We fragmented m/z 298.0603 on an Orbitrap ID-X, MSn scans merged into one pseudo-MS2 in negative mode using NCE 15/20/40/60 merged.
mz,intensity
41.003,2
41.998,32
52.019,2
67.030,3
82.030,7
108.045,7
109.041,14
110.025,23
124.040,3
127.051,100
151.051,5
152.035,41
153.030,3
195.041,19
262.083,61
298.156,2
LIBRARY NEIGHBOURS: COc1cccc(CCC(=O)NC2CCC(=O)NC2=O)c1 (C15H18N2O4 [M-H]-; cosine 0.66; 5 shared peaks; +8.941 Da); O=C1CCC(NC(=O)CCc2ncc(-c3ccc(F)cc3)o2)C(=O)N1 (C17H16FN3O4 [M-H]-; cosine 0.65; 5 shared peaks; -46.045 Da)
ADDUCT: [M+Cl]-
CANDIDATE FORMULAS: C12H13N3O4 (+1.1 ppm), C8H17F3NO3P (+4.1 ppm), C15H12F3N (-4.9 ppm); 10 CHNOPSFCl formulas within 5 ppm
FORMULA: C12H13N3O4
PRECURSOR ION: C12H13ClN3O4-
DIAGNOSTIC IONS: 41.998 = cyanate
SMILES: O=C1CCC(NC(=O)c2conc2C2CC2)C(=O)N1
